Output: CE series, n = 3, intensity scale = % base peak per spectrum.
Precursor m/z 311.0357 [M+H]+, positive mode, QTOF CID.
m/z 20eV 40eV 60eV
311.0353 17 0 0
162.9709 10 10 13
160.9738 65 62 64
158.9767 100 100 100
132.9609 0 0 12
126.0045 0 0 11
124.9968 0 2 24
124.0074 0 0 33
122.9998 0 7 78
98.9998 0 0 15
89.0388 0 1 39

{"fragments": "158.9767 C7H5Cl2+, 124.0074 C7H5Cl+, 122.9998 C7H4Cl+, 89.0388 C7H5+", "formula": "C14H12Cl2N2O2", "smiles": "CC(=O)Nc1ccc(=O)n(Cc2ccc(Cl)c(Cl)c2)c1"}
